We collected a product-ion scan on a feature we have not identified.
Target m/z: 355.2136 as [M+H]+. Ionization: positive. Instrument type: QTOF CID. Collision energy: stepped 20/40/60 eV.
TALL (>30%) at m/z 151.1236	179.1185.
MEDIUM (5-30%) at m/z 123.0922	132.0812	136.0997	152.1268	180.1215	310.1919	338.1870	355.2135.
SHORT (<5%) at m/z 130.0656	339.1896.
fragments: 310.1919 C19H24N3O+; 179.1185 C10H15N2O+; 151.1236 C9H15N2+; 132.0812 C9H10N+; 123.0922 C7H11N2+
formula: C20H26N4O2
rdbe: 10
smiles: CCc1nn(C)c(CC)c1CC(=O)N1Cc2ccccc2CC1C(N)=O
